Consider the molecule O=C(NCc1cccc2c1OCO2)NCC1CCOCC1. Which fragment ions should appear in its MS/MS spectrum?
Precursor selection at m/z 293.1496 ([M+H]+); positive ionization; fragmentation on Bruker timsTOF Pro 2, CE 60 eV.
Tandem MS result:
[77.040,100] [79.055,40] [81.071,20]
[93.034,5] [99.081,42] [105.034,44]
[107.050,2] [135.045,89]
Ion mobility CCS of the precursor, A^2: 165.9
